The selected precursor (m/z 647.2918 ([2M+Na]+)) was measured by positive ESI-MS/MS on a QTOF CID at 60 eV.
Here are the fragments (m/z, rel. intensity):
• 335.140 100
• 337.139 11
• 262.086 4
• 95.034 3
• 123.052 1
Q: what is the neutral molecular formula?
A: C15H24N2O3S
Q: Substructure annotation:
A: amide, sulfonamide, benzene ring
Q: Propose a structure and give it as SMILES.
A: Cc1cc(C)c(C)c(S(=O)(=O)NC(C)C(=O)N(C)C)c1C
